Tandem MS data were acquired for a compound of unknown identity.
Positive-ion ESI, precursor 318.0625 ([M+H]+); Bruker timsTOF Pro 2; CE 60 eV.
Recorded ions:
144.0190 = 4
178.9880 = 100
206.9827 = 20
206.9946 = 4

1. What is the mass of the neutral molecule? 317.0543
2. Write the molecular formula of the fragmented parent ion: C13H12ClF3N3O+
3. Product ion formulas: 206.9827 C8H3ClF3O+; 178.9880 C7H3ClF3+
4. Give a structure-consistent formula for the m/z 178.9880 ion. C7H3ClF3+
5. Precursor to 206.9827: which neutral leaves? C5H9N3
6. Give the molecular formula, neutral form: C13H11ClF3N3O
7. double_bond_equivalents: 8
8. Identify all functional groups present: amide, benzene ring, imidazole, trifluoromethyl, aryl chloride
9. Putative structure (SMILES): O=C(NCCn1ccnc1)c1cc(Cl)cc(C(F)(F)F)c1
10. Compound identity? 3-chloro-N-[2-(1H-imidazol-1-yl)ethyl]-5-(trifluoromethyl)benzamide
